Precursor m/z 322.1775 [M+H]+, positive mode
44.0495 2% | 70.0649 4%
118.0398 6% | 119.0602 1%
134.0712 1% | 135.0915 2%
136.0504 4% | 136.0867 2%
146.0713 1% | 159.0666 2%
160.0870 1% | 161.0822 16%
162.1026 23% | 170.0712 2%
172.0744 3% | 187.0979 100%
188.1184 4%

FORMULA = C17H19N7
FRAGMENTS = 187.0979 C10H11N4+; 162.1026 C9H12N3+; 161.0822 C8H9N4+
SMILES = c1nc2c(c(N3CCN(c4ncnc5[nH]ccc45)CC3)n1)CCC2
INSTRUMENT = Orbitrap ID-X
COLLISION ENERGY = NCE 60
